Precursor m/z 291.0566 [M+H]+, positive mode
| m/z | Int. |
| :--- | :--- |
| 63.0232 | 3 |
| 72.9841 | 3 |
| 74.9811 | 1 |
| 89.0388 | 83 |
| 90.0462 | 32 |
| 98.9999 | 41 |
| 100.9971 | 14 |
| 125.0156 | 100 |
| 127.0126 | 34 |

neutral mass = 290.0492
formula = C11H15ClN2O3S
fragments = 125.0156 C7H6Cl+; 90.0462 C7H6+; 89.0388 C7H5+
diagnostic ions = 125.0156 = chlorobenzyl
smiles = CNC(=O)CN(C)S(=O)(=O)c1ccc(Cl)cc1C
instrument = Bruker timsTOF Pro 2
collision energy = 60 eV
ccs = 161.2
